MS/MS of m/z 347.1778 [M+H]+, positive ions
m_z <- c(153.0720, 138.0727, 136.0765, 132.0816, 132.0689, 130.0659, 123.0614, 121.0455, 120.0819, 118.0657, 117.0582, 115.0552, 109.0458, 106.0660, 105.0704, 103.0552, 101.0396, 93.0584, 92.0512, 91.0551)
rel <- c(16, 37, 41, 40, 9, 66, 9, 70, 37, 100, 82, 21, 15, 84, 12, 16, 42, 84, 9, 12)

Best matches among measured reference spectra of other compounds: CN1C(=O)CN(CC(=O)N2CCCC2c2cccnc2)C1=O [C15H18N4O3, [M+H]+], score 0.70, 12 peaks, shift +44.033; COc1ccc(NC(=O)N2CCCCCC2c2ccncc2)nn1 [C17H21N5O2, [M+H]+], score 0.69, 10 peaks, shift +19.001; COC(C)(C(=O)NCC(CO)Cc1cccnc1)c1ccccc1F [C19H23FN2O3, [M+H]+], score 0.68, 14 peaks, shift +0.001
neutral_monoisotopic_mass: 346.1693
Which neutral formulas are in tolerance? C16H24F2N2O4 (+0.3 ppm), C21H27ClO2 (+1.6 ppm), C20H27O3P (+2.1 ppm), C19H23FN2O3 (+3.6 ppm), C11H28ClFN6OS (-3.6 ppm); 55 CHNOPSFCl formulas within 10 ppm
Assigned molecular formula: C19H23FN2O3
Annotated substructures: amide, alcohol, methoxy, benzene ring, pyridine, aryl fluoride
2D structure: COC(C)(C(=O)NCC(CO)Cc1ccncc1)c1ccccc1F
Which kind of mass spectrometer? Bruker timsTOF Pro 2
Energy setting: 60 eV
